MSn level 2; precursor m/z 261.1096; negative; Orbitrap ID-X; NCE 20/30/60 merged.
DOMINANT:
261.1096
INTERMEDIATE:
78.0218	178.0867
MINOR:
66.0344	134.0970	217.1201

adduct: [M-H]-
candidate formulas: C8H18ClF3N4 (-1.3 ppm), C6H14F4N6O (+1.4 ppm), C10H18N2O6 (+1.5 ppm), C11H14N6O2 (-3.6 ppm), C19H15F (+4.2 ppm); 11 CHNOPSFCl formulas within 5 ppm
formula: C11H14N6O2
smiles: O=C(O)CC1CCCN(c2ccc3nnnn3n2)C1
